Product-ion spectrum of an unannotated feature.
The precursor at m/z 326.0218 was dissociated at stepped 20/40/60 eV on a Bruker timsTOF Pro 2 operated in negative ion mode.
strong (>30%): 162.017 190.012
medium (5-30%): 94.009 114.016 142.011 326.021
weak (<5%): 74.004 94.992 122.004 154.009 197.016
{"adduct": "[M-H]-", "fragments": "162.017 C6H3F3NO-; 142.011 C6H2F2NO-; 114.016 C5H2F2N-", "formula": "C13H8F3N3O2S", "groups": "pyridine; thiophene; trifluoromethyl", "smiles": "O=c1c(C(F)(F)F)cccn1Cc1nc(-c2ccsc2)no1"}
